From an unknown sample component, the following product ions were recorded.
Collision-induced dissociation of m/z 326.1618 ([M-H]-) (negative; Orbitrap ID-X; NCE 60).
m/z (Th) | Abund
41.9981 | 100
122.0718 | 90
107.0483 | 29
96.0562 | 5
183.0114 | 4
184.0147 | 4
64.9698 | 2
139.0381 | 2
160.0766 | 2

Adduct [M-H]- -> M = 326.1618 + 1.0073 = 327.1691 Da
Searched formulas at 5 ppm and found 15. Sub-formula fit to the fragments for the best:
C12H22ClN9 +1.2 ppm, 53%
C17H21N5O2 -1.4 ppm, 97%
C9H23ClFN9O -2.2 ppm, 59%
C12H21F4N5O +2.6 ppm, 94%
C14H22FN5O3 -4.9 ppm, 95%
Tie-break: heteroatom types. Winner C17H21N5O2 (-1.4 ppm, RDBE 10); runner-up C14H22FN5O3 needs more element kinds.
Proposed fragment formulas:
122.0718 C6H8N3-, loss of C11H12N2O2
107.0483 C5H5N3-, loss of C12H15N2O2
96.0562 C4H6N3-, loss of C13H14N2O2
41.9981 CNO-, loss of C16H20N4O; cyanate
Annotated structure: 1-acetyl-N-[1-(5-ethyl-1H-1,2,4-triazol-3-yl)ethyl]-2,3-dihydro-1H-indole-5-carboxamide (C17H21N5O2), CCc1nc(C(C)NC(=O)c2ccc3c(c2)CCN3C(C)=O)n[nH]1
